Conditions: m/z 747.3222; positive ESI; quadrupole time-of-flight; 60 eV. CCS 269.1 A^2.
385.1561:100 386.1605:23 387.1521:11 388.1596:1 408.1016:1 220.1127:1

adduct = [2M+Na]+
neutral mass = 362.1664
formula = C19H26N2O3S
smiles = O=C(c1csc2c1CCCC2)N1CCCC(C(=O)N2CCOCC2)C1
